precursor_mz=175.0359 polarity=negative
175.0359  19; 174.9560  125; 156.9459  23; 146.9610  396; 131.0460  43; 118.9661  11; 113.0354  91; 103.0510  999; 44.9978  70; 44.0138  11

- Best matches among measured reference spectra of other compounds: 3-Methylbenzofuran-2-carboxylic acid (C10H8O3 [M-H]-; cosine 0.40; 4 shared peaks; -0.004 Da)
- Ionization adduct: [M-H]-
- Give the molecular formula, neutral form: C5H8N2O5
- Which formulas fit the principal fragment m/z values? 131.0460 C4H7N2O3-, 113.0354 C4H5N2O2-, 103.0510 C3H7N2O2-, 44.9978 CHO2-
- MS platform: Orbitrap ID-X
- CE: NCE 15
